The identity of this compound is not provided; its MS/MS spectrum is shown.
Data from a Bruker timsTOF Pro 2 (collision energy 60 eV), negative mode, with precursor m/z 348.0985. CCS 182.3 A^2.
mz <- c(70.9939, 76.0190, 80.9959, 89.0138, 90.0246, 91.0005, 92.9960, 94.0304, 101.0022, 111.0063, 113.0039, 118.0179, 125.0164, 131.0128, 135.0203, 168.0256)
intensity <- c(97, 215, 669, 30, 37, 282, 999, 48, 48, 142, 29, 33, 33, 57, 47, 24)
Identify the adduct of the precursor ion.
[M-H]-
What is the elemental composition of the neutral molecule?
C14H15F4N3O3
Putative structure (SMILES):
CN1CC(NC(=O)c2ccc(OCC(F)(F)C(F)F)nc2)CC1=O
